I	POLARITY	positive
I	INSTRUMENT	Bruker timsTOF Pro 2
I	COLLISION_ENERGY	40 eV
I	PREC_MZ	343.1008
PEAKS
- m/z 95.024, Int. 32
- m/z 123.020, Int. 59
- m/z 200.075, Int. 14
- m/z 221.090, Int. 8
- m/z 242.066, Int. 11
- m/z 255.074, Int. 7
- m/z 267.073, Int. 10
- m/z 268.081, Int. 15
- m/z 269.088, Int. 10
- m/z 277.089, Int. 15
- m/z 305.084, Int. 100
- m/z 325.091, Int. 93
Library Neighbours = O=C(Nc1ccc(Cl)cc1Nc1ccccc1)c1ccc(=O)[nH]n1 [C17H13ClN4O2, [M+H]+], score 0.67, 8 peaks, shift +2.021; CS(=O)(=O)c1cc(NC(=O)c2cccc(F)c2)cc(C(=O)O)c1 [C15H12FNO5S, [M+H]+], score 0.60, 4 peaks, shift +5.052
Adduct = [M+H]+
Formula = C17H12F2N4O2
Fragments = 325.091 C17H11F2N4O+; 123.020 C5H3N2O2+; 95.024 C4H3N2O+
Smiles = O=C(Nc1ccc(F)cc1Nc1ccccc1F)c1ccc(=O)[nH]n1
